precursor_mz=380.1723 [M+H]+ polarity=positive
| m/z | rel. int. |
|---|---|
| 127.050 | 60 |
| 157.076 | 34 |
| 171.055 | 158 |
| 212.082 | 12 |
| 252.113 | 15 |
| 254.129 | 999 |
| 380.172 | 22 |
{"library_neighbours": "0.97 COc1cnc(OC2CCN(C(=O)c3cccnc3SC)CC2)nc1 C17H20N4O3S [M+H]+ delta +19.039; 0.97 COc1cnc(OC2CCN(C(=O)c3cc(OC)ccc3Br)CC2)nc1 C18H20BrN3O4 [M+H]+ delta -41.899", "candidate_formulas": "C14H27Cl2N7O (-1.0 ppm), C20H21N5O3 (+1.5 ppm), C15H21F4N5O2 (+5.0 ppm); 39 CHNOPSFCl formulas within 5 ppm", "formula": "C20H21N5O3", "fragments": "254.129 C15H16N3O+; 171.055 C10H7N2O+; 127.050 C5H7N2O2+", "name": "5-methoxy-2-({1-[3-(1H-pyrazol-1-yl)benzoyl]piperidin-4-yl}oxy)pyrimidine", "smiles": "COc1cnc(OC2CCN(C(=O)c3cccc(-n4cccn4)c3)CC2)nc1", "instrument": "Orbitrap ID-X", "collision_energy": "NCE 20%"}
